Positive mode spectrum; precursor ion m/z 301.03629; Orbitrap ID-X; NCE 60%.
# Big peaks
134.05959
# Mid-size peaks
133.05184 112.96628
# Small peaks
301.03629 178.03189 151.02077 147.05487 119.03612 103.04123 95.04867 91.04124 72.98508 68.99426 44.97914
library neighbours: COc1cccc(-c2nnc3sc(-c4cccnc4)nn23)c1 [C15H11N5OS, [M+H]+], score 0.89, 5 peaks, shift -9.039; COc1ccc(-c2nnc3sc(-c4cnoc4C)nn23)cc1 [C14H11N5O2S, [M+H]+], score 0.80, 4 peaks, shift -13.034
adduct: [M+H]+
neutral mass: 300.0293
formula: C11H7F3N4OS
smiles: COc1ccc(-c2nnc3sc(C(F)(F)F)nn23)cc1
name: 3-(4-methoxyphenyl)-6-(trifluoromethyl)-[1,2,4]triazolo[3,4-b][1,3,4]thiadiazole
